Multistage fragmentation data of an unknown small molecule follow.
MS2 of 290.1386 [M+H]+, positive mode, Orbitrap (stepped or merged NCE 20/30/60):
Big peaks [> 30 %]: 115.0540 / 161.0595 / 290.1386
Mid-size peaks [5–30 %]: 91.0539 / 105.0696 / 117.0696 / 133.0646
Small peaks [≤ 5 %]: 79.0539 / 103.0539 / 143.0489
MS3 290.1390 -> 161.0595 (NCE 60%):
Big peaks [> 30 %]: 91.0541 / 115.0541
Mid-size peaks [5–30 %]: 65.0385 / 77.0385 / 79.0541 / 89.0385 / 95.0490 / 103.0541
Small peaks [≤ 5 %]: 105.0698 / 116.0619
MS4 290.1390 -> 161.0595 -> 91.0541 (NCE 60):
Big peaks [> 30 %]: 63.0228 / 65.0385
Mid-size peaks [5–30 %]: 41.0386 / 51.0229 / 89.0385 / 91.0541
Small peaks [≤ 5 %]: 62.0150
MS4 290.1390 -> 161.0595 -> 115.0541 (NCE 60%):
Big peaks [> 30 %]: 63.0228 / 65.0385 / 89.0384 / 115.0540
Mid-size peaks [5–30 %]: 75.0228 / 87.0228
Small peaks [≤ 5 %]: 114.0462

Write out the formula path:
C16H20NO4+ -(C6H11NO2)-> C10H9O2+ -(C3H2O2)-> C7H7+
C16H20NO4+ -(C6H11NO2)-> C10H9O2+ -(CH2O2)-> C9H7+
1. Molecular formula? C16H19NO4
2. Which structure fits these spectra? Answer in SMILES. C1Cc2cccc(C(=O)N3CCCCC3C(=O)O)c2CO1
